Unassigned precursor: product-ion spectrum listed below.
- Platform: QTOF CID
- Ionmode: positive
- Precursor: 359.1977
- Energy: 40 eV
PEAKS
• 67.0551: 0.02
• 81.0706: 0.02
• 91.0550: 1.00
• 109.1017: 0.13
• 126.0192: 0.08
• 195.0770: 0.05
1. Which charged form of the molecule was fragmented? [M+H]+
2. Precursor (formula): C20H27N2O4+
3. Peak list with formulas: 126.0192 C5H4NO3+, 109.1017 C8H13+, 91.0550 C7H7+
4. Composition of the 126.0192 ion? C5H4NO3+
5. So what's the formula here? C20H26N2O4
6. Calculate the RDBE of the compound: 9
7. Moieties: amide, methoxy, benzene ring
8. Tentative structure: COc1cc(C(=O)N(Cc2ccccc2)C2CC(C)(C)OC2(C)C)on1
